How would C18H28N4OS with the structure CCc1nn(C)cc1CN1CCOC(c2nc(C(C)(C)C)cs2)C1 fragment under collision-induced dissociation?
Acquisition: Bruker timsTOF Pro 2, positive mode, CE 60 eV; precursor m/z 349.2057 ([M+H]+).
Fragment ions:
> (80.0499, 2)
> (82.0657, 6)
> (95.0614, 13)
> (97.0768, 2)
> (108.0690, 4)
> (123.0924, 100)
Collision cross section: 182.2
